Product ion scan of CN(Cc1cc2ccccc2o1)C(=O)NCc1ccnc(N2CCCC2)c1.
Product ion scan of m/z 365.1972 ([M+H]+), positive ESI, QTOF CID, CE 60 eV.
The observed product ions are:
• 119.061 — 3
• 120.068 — 8
• 131.050 — 4
• 133.040 — 13
• 133.076 — 2
• 134.077 — 5
• 150.066 — 8
• 160.100 — 2
• 162.067 — 100
• 162.116 — 7
• 174.067 — 3
• 174.103 — 2
• 176.119 — 8
• 187.075 — 3
• 202.098 — 53
• 204.113 — 66
Ion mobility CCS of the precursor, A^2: 185.0
